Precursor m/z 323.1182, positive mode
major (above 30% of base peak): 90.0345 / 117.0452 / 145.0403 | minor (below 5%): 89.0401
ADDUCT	[M+H]+
FORMULA	C14H18N4O3S
GROUPS	amide; sulfonamide; benzene ring; pyrrolidine; pyrazole
SMILES	CCNS(=O)(=O)C1CCN(C(=O)c2cccc3cn[nH]c23)C1
INSTRUMENT	Bruker timsTOF Pro 2
COLLISION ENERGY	60 eV
CCS	172.1
